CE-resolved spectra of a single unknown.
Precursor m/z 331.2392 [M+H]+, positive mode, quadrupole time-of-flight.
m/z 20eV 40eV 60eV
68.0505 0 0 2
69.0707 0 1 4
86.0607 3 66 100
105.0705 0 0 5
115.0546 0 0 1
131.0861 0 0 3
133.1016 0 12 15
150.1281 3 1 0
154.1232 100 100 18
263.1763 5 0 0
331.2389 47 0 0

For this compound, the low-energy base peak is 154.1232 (C9H16NO+) and the high-energy base peak is 86.0607 (C4H8NO+).
Formula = C20H30N2O2
Smiles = Cc1cc(C)cc(CCNC(=O)C2COCCN2C2CCCC2)c1
